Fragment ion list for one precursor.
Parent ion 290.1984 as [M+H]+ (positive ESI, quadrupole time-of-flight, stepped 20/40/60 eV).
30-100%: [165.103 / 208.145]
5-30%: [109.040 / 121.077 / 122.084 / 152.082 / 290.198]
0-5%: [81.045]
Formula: C15H23N5O
Smiles: Cc1cnn(CCNC(=O)c2cc(C(C)(C)C)nn2C)c1
Name: 3-tert-butyl-1-methyl-N-[2-(4-methyl-1H-pyrazol-1-yl)ethyl]-1H-pyrazole-5-carboxamide
